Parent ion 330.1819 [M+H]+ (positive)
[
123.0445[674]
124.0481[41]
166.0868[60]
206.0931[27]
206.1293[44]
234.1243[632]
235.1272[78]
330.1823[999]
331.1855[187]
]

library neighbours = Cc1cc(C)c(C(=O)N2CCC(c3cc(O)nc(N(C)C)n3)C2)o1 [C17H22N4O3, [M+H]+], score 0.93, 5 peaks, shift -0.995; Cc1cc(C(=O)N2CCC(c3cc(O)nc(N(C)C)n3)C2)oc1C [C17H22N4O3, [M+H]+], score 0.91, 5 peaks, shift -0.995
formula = C18H23N3O3
fragments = 234.1243 C12H16N3O2+; 166.0868 C9H12NO2+; 123.0445 C7H7O2+
smiles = o1c(C)cc(C)c1C(=O)N1CCN(c2cccc(OCC)n2)CC1
instrument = Bruker timsTOF Pro 2
collision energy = 20 eV
ccs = 179.1
